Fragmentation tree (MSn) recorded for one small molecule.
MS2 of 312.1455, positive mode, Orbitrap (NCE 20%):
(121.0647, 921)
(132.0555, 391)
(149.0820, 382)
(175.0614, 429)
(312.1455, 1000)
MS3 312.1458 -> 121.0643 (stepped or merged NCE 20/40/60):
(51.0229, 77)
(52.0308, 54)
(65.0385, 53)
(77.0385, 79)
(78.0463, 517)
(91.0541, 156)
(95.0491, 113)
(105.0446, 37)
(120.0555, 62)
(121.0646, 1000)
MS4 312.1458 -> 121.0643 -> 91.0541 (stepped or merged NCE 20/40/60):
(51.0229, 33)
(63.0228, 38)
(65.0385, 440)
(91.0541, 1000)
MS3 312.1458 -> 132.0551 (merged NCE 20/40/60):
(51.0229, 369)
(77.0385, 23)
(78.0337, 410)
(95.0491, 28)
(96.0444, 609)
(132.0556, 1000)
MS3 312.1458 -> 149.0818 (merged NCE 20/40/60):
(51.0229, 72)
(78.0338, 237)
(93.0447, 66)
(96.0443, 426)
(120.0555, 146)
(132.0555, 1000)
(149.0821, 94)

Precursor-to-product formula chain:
C16H18N5O2+ -(C8H9N5O)-> C8H9O+ -(CH2O)-> C7H7+
C16H18N5O2+ -(C9H12N2O2)-> C7H6N3+
C16H18N5O2+ -(C9H9NO2)-> C7H9N4+
ADDUCT	[M+H]+
FORMULA	C16H17N5O2
SMILES	COc1ccc(CNC(=O)NCc2nnc3ccccn23)cc1
NAME	1-(4-methoxybenzyl)-3-([1,2,4]triazolo[4,3-a]pyridin-3-ylmethyl)urea
